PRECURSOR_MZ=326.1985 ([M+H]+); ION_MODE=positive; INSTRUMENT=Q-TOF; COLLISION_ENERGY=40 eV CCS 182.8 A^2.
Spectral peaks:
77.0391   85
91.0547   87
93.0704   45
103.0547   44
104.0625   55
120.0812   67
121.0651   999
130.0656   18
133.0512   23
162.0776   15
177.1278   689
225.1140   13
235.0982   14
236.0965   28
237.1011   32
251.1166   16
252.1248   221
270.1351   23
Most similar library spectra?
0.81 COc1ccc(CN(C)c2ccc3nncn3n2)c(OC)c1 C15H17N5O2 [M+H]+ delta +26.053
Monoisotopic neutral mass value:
325.1903
Neutral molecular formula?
C18H23N5O
Translate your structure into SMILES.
Cn1ncc2c(NCc3cccc(COC(C)(C)C)c3)ncnc21
Proper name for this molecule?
N-({3-[(tert-butoxy)methyl]phenyl}methyl)-1-methyl-1H-pyrazolo[3,4-d]pyrimidin-4-amine
